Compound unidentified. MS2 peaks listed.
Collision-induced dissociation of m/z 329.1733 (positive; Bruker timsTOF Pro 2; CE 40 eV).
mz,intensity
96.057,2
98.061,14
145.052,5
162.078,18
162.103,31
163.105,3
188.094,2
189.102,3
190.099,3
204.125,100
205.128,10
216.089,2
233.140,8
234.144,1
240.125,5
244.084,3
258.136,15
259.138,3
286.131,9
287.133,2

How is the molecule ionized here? [M+H]+
Monoisotopic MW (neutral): 328.1648
Formula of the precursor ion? C16H21N6O2+
Note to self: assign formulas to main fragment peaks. 286.131 C14H16N5O2+, 258.136 C13H16N5O+, 240.125 C13H14N5+, 233.140 C12H17N4O+, 204.125 C10H14N5+, 162.103 C9H12N3+, 162.078 C7H8N5+, 98.061 C5H8NO+
Label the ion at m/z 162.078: C7H8N5+
Name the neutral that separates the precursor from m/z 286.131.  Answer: C2H5N
Molecular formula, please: C16H20N6O2
Rings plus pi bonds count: 10
Which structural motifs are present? amide, lactam, pyrazole, pyrimidine
SMILES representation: CC(C)c1cc(NC(=O)C2CC(=O)N(C)C2)n(-c2ncccn2)n1
What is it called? 1-methyl-5-oxo-N-[3-(propan-2-yl)-1-(pyrimidin-2-yl)-1H-pyrazol-5-yl]pyrrolidine-3-carboxamide
